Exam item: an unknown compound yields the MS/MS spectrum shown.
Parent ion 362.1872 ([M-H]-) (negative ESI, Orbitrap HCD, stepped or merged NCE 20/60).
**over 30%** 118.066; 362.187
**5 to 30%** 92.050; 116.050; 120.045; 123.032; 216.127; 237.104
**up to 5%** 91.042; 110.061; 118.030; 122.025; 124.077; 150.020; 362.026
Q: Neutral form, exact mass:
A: 363.1947
Q: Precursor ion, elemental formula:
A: C22H24N3O2-
Q: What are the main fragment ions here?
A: 237.104 C15H13N2O-; 216.127 C13H16N2O-; 120.045 C7H6NO-; 118.066 C8H8N-; 116.050 C8H6N-; 92.050 C6H6N-; 91.042 C6H5N-
Q: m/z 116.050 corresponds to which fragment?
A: C8H6N-
Q: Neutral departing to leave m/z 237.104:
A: C7H11NO
Q: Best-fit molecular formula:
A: C22H25N3O2
Q: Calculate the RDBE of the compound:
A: 12
Q: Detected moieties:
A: amide, secondary amine, benzene ring, pyrrolidine
Q: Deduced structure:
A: c12ccccc1N(C(=O)c1ccc(NC(=O)CCC3CCNC3)cc1)CC2
